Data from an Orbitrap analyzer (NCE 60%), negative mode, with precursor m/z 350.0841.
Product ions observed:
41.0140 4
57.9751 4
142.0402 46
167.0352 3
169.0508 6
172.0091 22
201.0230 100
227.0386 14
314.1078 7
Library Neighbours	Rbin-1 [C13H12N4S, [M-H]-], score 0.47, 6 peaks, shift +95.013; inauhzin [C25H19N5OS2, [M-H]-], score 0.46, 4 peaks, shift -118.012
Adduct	[M+Cl]-
Formula	C15H17N5OS
Neutral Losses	ClH (hydrogen chloride) to 314.1078
Smiles	c1ccc2c(c1)[nH]c1nc(SCCN3CCOCC3)nnc12
